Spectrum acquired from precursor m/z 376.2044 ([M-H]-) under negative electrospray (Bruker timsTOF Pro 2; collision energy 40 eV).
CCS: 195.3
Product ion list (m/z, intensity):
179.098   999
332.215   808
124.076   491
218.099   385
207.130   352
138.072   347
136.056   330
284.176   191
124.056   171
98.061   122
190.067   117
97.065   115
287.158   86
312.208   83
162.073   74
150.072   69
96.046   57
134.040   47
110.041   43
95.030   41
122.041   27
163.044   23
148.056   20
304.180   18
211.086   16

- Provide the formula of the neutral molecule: C20H28FN3O3
- Annotation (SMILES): CCN1CCN(c2ccc(F)cc2C(C)NC(=O)C2(C(=O)O)CCC2)CC1
